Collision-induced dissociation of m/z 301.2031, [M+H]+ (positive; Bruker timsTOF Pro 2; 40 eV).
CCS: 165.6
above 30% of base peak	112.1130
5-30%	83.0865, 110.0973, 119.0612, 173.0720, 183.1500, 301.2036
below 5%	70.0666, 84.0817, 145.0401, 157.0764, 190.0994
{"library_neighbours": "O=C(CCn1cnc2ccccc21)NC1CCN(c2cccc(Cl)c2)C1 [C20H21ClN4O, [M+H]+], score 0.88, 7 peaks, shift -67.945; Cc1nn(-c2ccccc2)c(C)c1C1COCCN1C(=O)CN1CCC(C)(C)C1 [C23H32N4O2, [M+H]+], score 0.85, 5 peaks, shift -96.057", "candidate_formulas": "C14H25FN4O2 (-1.1 ppm), C17H24N4O (+2.7 ppm), C16H29ClN2O (-3.4 ppm), C11H26F2N4O3 (-4.9 ppm), C12H24F4N4 (+7.0 ppm); 11 CHNOPSFCl formulas within 10 ppm", "formula": "C17H24N4O", "fragments": "183.1500 C10H19N2O+, 173.0720 C10H9N2O+, 112.1130 C7H14N+", "rdbe": "8", "groups": "amide; secondary amine; benzene ring; piperidine; imidazole", "smiles": "CC1(CNC(=O)CCn2cnc3ccccc32)CCNCC1"}
